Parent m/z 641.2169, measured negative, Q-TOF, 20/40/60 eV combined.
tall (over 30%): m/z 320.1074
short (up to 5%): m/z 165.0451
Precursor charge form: [2M-H]-. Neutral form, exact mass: 321.1132. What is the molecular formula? C17H20ClNO3. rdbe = 8.
